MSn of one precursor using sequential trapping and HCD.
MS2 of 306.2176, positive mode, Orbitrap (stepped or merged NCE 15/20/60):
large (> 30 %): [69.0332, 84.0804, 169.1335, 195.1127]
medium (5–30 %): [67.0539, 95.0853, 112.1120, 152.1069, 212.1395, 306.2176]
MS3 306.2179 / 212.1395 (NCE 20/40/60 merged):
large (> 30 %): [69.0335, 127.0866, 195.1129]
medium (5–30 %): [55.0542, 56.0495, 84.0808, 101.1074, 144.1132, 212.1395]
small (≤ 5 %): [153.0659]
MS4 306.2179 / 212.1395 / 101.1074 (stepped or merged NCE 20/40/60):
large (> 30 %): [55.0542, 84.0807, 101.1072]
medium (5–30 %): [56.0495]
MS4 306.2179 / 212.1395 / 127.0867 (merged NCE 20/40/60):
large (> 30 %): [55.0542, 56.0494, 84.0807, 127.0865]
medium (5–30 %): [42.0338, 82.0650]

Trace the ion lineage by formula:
C17H28N3O2+, minus C7H10 gives C10H18N3O2+, minus C5H5NO2 gives C5H13N2+
C17H28N3O2+, minus C7H10 gives C10H18N3O2+, minus C4H7NO gives C6H11N2O+
{"adduct": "[M+H]+", "formula": "C17H27N3O2", "smiles": "O=C(NCC1=CCCCC1)NC1CCN(C(=O)C2CC2)CC1"}
